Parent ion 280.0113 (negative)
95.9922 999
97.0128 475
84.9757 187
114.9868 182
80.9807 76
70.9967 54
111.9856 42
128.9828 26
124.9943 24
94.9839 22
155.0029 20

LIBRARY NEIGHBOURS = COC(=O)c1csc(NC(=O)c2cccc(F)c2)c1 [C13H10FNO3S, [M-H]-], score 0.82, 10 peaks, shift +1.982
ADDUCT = [M-H]-
NEUTRAL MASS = 281.0180
FORMULA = C12H11NO3S2
PRECURSOR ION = C12H10NO3S2-
RDBE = 8
SMILES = COC(=O)c1csc(NC(=O)c2cscc2C)c1
INSTRUMENT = Bruker timsTOF Pro 2
COLLISION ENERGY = 60 eV
CCS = 163.4
